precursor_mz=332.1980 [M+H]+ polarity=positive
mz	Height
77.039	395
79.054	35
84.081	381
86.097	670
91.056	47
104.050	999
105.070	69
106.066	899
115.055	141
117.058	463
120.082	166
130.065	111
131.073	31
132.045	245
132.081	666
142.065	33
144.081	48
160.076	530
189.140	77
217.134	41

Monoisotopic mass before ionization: 331.1896
Formula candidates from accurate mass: C13H28F3N3OS (+0.6 ppm), C16H30NO4P (-1.6 ppm), C18H25N3O3 (+3.4 ppm), C18H28ClF2N (+8.7 ppm), C23H25NO (-8.7 ppm); 24 CHNOPSFCl formulas within 10 ppm
What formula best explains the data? C18H25N3O3
Precursor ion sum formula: C18H26N3O3+
Annotated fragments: 160.076 C10H10NO+, 132.081 C9H10N+, 117.058 C8H7N+, 106.066 C7H8N+, 104.050 C7H6N+, 86.097 C5H12N+, 84.081 C5H10N+, 77.039 C6H5+
Candidate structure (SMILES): CCN(CC(=O)N1CCOCC1)C1CCN(c2ccccc2)C1=O
Instrument: Bruker timsTOF Pro 2
Collision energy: 60 eV
CCS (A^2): 181.2
